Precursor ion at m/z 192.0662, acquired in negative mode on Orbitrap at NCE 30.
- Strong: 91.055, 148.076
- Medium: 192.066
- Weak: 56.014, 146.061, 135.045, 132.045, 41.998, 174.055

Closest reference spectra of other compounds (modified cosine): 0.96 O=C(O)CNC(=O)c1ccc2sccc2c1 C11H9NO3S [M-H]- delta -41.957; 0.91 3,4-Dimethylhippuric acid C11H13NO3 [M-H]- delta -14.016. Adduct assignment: [M-H]-. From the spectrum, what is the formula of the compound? C10H11NO3. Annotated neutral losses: CO2 (carbon dioxide) to 148.076. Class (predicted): Benzene and substituted derivatives / Benzoic acids and derivatives. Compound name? 2-Methylhippuric acid. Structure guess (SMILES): Cc1ccccc1C(=O)NCC(=O)O.
